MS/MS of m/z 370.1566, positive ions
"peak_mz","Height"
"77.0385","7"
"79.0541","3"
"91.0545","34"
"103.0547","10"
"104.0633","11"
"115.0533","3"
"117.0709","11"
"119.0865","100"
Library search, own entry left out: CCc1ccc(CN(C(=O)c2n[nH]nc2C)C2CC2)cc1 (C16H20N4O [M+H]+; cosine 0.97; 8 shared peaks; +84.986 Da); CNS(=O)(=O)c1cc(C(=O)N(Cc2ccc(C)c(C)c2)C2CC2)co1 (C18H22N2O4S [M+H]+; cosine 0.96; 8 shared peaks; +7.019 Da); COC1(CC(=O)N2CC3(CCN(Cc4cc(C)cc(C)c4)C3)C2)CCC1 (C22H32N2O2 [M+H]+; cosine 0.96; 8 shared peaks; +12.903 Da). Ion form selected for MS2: [M+Na]+. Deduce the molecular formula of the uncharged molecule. C18H25N3O2S. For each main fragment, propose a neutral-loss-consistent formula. 119.0865 C9H11+; 104.0633 C8H8+; 91.0545 C7H7+. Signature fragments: 91.0545 = benzyl/tropylium, 77.0385 = phenyl. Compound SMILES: Cc1cc(C)cc(CS(=O)(=O)c2nnc(C)n2C2CCCCC2)c1. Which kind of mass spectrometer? Bruker timsTOF Pro 2. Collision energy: 60 eV. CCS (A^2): 186.0.
